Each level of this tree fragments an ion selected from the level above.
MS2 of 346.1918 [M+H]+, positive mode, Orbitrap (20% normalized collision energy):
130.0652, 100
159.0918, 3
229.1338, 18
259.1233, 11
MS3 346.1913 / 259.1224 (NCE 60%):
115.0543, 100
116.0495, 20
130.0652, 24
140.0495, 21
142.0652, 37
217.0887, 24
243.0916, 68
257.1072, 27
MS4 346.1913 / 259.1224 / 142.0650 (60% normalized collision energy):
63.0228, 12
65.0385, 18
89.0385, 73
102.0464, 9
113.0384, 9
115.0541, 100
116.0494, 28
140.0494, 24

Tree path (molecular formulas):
C22H24N3O+, minus C4H9NO gives C18H15N2+, minus C8H7N gives C10H8N+
Neutral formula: C22H23N3O. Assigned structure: CCCC(=O)N(Cc1cccc2[nH]ccc12)Cc1cccc2[nH]ccc12.
